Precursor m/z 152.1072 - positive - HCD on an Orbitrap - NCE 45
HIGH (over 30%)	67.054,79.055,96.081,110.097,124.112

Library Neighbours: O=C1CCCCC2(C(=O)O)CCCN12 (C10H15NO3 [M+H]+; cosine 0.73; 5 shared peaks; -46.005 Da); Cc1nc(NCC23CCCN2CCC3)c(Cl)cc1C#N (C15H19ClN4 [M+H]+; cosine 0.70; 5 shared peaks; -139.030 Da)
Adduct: [M+H-2H2O]+
Formula: C9H17NO3
Smiles: C1C(OC(C)(C)C)CNC1C(=O)O
Name: H-Hyp(tBu)-OH
